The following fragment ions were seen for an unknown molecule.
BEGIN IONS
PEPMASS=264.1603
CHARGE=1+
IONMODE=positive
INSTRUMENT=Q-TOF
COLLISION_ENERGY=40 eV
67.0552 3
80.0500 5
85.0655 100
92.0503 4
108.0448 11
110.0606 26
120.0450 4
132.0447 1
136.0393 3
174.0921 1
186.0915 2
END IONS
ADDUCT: [M+H]+
FRAGMENTS: 136.0393 C7H6NO2+, 120.0450 C7H6NO+, 110.0606 C6H8NO+, 108.0448 C6H6NO+, 92.0503 C6H6N+, 85.0655 C5H9O+, 80.0500 C5H6N+
FORMULA: C15H21NO3
GROUPS: amide, benzene ring
SMILES: CC(C)Oc1ccccc1NC(=O)C1OCCC1C
